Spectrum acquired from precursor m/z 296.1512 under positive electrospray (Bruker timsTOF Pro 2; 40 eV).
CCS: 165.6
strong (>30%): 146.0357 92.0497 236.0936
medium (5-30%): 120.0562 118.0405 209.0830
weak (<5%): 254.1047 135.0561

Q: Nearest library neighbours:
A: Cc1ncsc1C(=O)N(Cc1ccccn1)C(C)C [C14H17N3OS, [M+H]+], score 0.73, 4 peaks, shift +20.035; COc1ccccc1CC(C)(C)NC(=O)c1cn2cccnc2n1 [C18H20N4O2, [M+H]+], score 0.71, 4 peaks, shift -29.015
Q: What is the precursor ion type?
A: [M+H]+
Q: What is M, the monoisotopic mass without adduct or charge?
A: 295.1433
Q: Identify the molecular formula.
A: C16H17N5O
Q: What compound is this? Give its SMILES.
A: CC(C)N(Cc1ccccn1)C(=O)c1cn2cccnc2n1
